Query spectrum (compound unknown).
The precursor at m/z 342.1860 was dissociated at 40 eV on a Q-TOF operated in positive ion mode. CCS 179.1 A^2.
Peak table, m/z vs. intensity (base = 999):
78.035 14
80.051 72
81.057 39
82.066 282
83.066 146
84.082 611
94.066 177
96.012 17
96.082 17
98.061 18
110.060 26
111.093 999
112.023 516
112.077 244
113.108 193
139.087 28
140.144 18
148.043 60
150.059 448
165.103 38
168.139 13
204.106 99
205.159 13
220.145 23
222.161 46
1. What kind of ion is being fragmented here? [M+H]+
2. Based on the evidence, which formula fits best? C16H27N3O3S
3. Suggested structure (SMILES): O=S(=O)(CCCC)N1CCC(c2nc(C3CCCC3)no2)CC1
